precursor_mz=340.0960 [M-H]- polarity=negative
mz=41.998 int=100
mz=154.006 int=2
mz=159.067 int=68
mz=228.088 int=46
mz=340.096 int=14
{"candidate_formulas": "C17H24ClNS2 (-1.7 ppm), C8H17F5N5O2P (-2.1 ppm), C17H16ClN5O (-3.1 ppm), C13H25FNO2PS2 (-4.6 ppm), C23H13F2N (+4.9 ppm); 41 CHNOPSFCl formulas within 5 ppm", "formula": "C17H16ClN5O", "fragments": "228.088 C11H10N5O-, 159.067 C8H7N4-, 41.998 CNO-", "smiles": "O=C(NCCNc1cc(-n2cccc2)ncn1)c1ccccc1Cl", "instrument": "Orbitrap ID-X", "collision_energy": "NCE 30%"}
